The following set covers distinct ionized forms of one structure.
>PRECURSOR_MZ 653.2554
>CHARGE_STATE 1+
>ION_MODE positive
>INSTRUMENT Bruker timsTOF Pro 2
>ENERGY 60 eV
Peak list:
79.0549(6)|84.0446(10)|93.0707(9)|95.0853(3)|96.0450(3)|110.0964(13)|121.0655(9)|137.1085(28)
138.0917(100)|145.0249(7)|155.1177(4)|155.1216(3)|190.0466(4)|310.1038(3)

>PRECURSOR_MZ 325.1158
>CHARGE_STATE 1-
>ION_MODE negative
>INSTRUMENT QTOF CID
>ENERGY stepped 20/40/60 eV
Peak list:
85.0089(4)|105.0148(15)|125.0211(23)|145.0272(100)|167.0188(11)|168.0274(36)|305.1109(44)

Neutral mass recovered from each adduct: 326.1241 from 653.2554 as [2M+H]+; 326.1231 from 325.1158 as [M-H]-.
Candidate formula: C16H17F3N2O2
Which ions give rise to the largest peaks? from the [2M+H]+ precursor, 190.0466 C11H6F2N+; 155.1177 C8H15N2O+; 138.0917 C8H12NO+; 110.0964 C7H12N+; 84.0446 C4H6NO+
What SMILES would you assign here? O=C(Cc1cc(F)c(F)cc1F)NC1CCC(=O)NC1C1CC1
